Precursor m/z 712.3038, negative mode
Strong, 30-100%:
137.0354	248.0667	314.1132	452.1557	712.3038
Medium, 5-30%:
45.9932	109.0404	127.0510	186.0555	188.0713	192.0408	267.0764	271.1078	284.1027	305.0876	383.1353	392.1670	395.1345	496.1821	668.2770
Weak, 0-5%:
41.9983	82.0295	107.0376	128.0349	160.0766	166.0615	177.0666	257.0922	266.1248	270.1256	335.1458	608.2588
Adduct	[M-H]-
Formula	C32H43N9O10
Fragments	248.0667 C11H10N3O4-; 137.0354 C6H5N2O2-; 127.0510 C5H7N2O2-
Smiles	c1ccc(CC(NC(=O)C(NC(=O)C(CCC(=O)O)NC(=O)C(CCCN=C(N)N)NC(C)=O)C(C)O)C(=O)Nc2ccc([N+](=O)[O-])cc2)cc1
Name	RETF
Instrument	Orbitrap ID-X, MSn scans merged into one pseudo-MS2
Collision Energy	stepped or merged NCE 20/30/40/60
